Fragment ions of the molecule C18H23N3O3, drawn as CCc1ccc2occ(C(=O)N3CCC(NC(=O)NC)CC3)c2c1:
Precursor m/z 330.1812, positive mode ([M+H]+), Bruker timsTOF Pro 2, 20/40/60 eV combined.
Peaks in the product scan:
173.061 100
299.140 30
273.161 8
130.042 8
115.055 7
330.183 4
256.134 4
91.055 3
